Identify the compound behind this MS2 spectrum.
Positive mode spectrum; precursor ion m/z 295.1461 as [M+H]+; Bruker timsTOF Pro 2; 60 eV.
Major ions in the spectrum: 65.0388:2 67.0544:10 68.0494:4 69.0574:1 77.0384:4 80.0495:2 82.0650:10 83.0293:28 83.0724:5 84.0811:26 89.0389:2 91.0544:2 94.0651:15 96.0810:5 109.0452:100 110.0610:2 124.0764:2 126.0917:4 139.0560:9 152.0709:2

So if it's [M+H]+, the molecule itself is 295.1461 - 1.0073 = 294.1388 Da.
Formula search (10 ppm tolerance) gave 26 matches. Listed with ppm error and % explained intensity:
C15H19FN2O3 +2.9 ppm, 100%
C8H16F2N8O2 +8.1 ppm, 99%
C10H17F3N6O -9.4 ppm, 99%
Fragments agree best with C15H19FN2O3, which has 7 rings plus double bonds and a +2.9 ppm error.
Fragment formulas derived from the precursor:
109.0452 C7H6F+, loss of C8H14N2O3; fluorobenzyl
94.0651 C6H8N+, loss of C9H12FNO3
84.0811 C5H10N+, loss of C10H10FNO3; tetrahydropyridinium (piperidine type)
83.0293 C5H4F+, loss of C10H16N2O3
82.0650 C5H8N+, loss of C10H12FNO3
The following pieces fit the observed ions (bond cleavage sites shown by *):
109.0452 *c1cc(F)ccc1C
84.0811 *C1CCCN(*)C1
82.0650 *C1CCCN(*)C1
Final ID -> C(N)(=O)C1CCCN(C(=O)COc2cc(F)ccc2C)C1 | C15H19FN2O3
